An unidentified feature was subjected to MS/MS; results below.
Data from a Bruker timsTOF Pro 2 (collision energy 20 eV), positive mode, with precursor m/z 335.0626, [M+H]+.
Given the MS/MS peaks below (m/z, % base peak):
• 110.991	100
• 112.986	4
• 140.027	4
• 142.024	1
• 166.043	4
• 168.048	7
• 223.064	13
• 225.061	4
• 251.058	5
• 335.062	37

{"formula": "C16H15ClN2O2S", "smiles": "CN(C(=O)c1cccs1)C1CCN(c2ccccc2Cl)C1=O"}
